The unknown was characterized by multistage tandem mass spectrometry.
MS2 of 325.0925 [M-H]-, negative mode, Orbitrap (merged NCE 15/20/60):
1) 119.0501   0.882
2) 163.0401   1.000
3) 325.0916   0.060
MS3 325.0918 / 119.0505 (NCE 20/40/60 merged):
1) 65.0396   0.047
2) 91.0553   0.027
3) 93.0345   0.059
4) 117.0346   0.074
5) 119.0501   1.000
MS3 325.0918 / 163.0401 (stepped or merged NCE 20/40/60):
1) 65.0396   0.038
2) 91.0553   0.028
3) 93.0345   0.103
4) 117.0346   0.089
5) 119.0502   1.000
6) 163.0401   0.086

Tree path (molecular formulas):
C15H17O8-, minus C7H10O7 gives C8H7O-
C15H17O8-, minus C6H10O5 gives C9H7O3-
Q: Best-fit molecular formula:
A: C15H18O8
Q: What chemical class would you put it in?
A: Organic oxygen compounds > Organooxygen compounds > Carbohydrates and carbohydrate conjugates
Q: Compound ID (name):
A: Melilotoside
Q: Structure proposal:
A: O=C(O)C=Cc1ccccc1OC1OC(CO)C(O)C(O)C1O
